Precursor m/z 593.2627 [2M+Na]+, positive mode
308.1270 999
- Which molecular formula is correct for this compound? C17H19NO3
- MS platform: Bruker timsTOF Pro 2
- Which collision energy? stepped 20/40/60 eV
- Collision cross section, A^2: 260.0
